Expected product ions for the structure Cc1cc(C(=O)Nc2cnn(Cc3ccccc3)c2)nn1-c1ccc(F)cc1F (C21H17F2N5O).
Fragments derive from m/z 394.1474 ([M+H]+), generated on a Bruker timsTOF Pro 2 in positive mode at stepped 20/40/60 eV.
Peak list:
91.0547 70 C7H7+
152.0318 3
178.0346 12 C9H4F2N2+
221.0529 100 C11H7F2N2O+
239.0631 4
376.1370 3 C21H16F2N5+
394.1481 82 C21H18F2N5O+
